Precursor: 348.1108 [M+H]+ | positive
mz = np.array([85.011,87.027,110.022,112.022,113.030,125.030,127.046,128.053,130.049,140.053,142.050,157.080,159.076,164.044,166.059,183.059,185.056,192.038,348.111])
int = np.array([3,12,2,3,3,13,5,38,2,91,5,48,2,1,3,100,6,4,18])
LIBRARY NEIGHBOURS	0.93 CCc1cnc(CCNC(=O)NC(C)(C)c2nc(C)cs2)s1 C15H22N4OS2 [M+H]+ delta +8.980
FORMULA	C13H16F3N5OS
RDBE	7
SMILES	CCc1cnc(CCNC(=O)Nc2cnn(CC(F)(F)F)c2)s1
INSTRUMENT	Bruker timsTOF Pro 2
COLLISION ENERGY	20/40/60 eV combined
CCS	179.8
